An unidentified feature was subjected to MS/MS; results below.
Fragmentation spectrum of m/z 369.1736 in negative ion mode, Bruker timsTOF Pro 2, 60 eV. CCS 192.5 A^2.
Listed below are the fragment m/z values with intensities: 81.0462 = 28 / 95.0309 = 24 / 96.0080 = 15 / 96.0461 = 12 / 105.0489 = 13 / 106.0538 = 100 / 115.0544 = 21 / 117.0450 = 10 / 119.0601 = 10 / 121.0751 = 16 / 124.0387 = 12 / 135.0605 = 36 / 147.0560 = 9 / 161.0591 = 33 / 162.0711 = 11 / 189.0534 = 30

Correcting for [M-H]-, the parent compound comes out at 369.1736 + 1.0073 = 370.1809 Da.
Elemental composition C20H23FN4O2 (+1.0 ppm, RDBE 11), picked from 65 formulas within 10 ppm.
Fragment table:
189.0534 C9H7N3O2-, loss of C11H15FN
135.0605 C9H8F-, loss of C11H14N4O2
121.0751 C7H9N2-, loss of C13H13FN2O2
115.0544 C9H7-, loss of C11H15FN4O2
106.0538 C6H6N2-, loss of C14H16FN2O2
95.0309 C6H4F-, loss of C14H18N4O2
81.0462 C4H5N2-, loss of C16H17FN2O2
Structural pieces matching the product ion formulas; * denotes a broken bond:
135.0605 *C1(c2cccc(F)c2)CC1
115.0544 *c1cccc(C2(*)CC2)c1
95.0309 *c1cccc(F)c1
81.0462 *c1nccn1C
Hence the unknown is CN1C(=O)CC(C(=O)NCC2(c3cccc(F)c3)CC2)C1c1nccn1C, corresponding to C20H23FN4O2.
